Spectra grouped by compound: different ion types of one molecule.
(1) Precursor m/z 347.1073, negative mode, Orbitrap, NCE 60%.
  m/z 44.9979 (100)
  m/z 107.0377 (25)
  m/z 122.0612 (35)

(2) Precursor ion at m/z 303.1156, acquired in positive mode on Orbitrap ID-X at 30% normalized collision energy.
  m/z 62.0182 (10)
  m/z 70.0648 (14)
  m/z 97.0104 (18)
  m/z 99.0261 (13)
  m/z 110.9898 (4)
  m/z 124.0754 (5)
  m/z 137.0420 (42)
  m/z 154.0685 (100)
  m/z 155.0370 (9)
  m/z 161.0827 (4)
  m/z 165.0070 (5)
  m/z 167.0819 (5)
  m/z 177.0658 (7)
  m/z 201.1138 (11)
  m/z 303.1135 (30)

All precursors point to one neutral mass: 302.1091 from 347.1073 as [M+HCOO]-, 302.1083 from 303.1156 as [M+H]+.
FORMULA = C16H18N2O2S
FRAGMENTS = from the [M+HCOO]- precursor, 122.0612 C7H8NO-, 107.0377 C6H5NO-
SMILES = COc1cccc(NC(=O)NCC2(c3cccs3)CC2)c1
